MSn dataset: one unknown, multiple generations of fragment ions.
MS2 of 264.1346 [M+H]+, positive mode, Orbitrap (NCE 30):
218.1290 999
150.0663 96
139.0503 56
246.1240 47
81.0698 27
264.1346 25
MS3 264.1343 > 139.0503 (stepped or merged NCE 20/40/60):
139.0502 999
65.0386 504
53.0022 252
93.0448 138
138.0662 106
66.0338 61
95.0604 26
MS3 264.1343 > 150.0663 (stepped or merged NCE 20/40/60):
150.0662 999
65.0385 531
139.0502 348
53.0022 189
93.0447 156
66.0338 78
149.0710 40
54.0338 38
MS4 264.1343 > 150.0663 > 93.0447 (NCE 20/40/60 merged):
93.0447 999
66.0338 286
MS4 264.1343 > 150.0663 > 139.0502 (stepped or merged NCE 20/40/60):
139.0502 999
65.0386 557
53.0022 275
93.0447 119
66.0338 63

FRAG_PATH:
C13H18N3O3+ -(C6H10O2)-> C7H8N3O+ -(C2H3NO)-> C5H5N2+
formula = C13H17N3O3
smiles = Cc1ccc(C(=O)N2CCCC(C)(C(=O)O)C2)nn1
